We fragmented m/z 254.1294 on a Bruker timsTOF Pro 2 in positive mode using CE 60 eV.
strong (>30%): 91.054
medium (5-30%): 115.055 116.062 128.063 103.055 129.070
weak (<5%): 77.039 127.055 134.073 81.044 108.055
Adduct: [M+H]+
Formula: C15H15N3O
Name: 1-benzyl-N-(pyrazin-2-yl)cyclopropane-1-carboxamide
Smiles: O=C(Nc1cnccn1)C1(Cc2ccccc2)CC1
